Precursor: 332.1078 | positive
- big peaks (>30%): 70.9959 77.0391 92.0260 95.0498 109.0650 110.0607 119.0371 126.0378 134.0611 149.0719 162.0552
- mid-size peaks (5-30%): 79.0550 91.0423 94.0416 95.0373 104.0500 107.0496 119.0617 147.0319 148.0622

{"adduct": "[M+H]+", "candidate_formulas": "C12H20ClF2NO5 (+2.2 ppm), C14H14FN7S (-3.1 ppm), C16H17N3O3S (+4.4 ppm), C13H21N3O3S2 (-5.8 ppm), C10H22FN3O4S2 (-9.2 ppm); 67 CHNOPSFCl formulas within 10 ppm", "formula": "C16H17N3O3S", "precursor_ion": "C16H18N3O3S+", "fragments": "149.0719 C8H9N2O+, 148.0622 C8H8N2O+, 126.0378 C6H8NS+, 109.0650 C7H9O+, 107.0496 C7H7O+, 95.0498 C6H7O+, 79.0550 C6H7+, 77.0391 C6H5+", "diagnostic_ions": "77.0391 = phenyl", "smiles": "CCc1nc(Cc2nc(COc3ccc(OC)cc3)no2)cs1", "name": "5-[(2-ethyl-1,3-thiazol-4-yl)methyl]-3-[(4-methoxyphenoxy)methyl]-1,2,4-oxadiazole", "instrument": "Bruker timsTOF Pro 2", "collision_energy": "60 eV", "ccs": "171.9"}
